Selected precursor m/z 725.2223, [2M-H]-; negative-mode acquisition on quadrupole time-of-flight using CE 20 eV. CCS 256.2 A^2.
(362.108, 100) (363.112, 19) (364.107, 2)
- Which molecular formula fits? C19H17N5OS
- Formula, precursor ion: C38H33N10O2S2-
